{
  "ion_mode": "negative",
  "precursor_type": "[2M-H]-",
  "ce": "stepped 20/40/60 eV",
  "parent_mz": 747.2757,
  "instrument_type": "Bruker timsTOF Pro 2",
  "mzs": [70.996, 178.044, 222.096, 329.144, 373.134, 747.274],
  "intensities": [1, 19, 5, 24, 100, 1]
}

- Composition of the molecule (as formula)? C18H22N4O3S
- So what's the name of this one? 1-[4-methyl-2-(1-methyl-1H-pyrazol-4-yl)-1,3-thiazole-5-carbonyl]-octahydro-1H-indole-2-carboxylic acid
- Write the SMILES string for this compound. Cc1nc(-c2cnn(C)c2)sc1C(=O)N1C(C(=O)O)CC2CCCCC21
